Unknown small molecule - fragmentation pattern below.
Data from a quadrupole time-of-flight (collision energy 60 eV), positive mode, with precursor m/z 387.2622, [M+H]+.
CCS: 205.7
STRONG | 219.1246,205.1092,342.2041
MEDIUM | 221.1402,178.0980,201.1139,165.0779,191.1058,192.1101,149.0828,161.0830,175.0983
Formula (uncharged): C19H30N8O. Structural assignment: CN(C)CC1CC(O)CN1c1cc(N2CCN(c3cnn(C)c3)CC2)ncn1.
